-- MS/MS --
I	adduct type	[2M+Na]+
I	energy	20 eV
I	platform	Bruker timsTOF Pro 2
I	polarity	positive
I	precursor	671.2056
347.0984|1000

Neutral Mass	324.1086
Formula	C16H15F3N2O2
